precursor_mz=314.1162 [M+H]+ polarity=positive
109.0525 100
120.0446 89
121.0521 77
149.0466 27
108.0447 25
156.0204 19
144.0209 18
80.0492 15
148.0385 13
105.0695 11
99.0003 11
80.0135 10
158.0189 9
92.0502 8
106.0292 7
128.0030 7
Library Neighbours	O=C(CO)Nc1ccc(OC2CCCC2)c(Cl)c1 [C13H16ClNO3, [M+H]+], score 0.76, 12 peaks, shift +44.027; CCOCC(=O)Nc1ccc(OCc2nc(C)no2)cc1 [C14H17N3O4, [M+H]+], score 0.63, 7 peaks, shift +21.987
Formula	C15H20ClNO4
Precursor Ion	C15H21ClNO4+
Fragments	149.0466 C8H7NO2+; 121.0521 C7H7NO+; 120.0446 C7H6NO+
Smiles	O=C(COCCO)Nc1ccc(OC2CCCC2)c(Cl)c1
Instrument	Bruker timsTOF Pro 2
Collision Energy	60 eV
Ccs	180.4
